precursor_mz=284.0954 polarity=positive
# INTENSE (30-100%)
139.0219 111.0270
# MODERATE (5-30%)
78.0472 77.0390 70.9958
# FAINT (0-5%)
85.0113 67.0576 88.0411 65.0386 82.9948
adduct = [M+H]+
neutral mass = 283.0878
candidate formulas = C13H17NO4S (+1.0 ppm), C6H12ClF2N9 (+3.2 ppm), C11H20ClFNO2P (-8.1 ppm); 27 CHNOPSFCl formulas within 10 ppm
formula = C13H17NO4S
smiles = C(=O)(c1cc(C)sc1C)N1CCOC(CC(=O)O)C1
name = 2-[4-(2,5-dimethylthiophene-3-carbonyl)morpholin-2-yl]acetic acid
instrument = Bruker timsTOF Pro 2
collision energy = 60 eV
ccs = 161.2
